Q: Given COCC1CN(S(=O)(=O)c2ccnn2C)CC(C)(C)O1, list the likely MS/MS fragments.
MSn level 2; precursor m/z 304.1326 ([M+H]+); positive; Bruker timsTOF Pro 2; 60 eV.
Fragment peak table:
high (over 30%): 84.0811. mid (5 to 30%): 81.0442 / 83.0605 / 82.0648 / 97.0402 / 95.0608. low (up to 5%): 68.0495 / 94.0659 / 108.0807 / 119.0608 / 81.0498 / 111.0023.
